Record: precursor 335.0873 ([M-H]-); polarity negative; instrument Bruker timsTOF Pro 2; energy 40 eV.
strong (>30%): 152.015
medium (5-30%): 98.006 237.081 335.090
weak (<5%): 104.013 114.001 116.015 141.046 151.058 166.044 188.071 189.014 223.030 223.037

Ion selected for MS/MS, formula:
C16H16FN2O3S-
Fragment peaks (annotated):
152.015 C7H3FNO2-, 114.001 C4H4NOS-, 98.006 C4H4NS-
What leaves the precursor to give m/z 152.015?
C9H13NOS
Suggest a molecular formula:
C16H17FN2O3S
Calculate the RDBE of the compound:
9
Functional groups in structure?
amide, benzene ring, thiazole, aryl fluoride
Structure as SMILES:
Cc1csc(Oc2ccc(NC(=O)CC3CCCO3)cc2F)n1
